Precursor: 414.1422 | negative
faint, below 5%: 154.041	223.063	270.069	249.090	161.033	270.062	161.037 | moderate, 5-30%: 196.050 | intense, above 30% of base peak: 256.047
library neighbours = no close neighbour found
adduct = [M+HCOO]-
formula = C18H19N5O4
groups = alcohol, nitro, benzene ring, pyrazole, pyrimidine
name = 5-[(1-hydroxycyclohexyl)methyl]-1-(2-nitrophenyl)-1H,4H,5H-pyrazolo[3,4-d]pyrimidin-4-one
smiles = O=c1c2cnn(-c3ccccc3[N+](=O)[O-])c2ncn1CC1(O)CCCCC1
instrument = Bruker timsTOF Pro 2
collision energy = 40 eV
ccs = 270.1
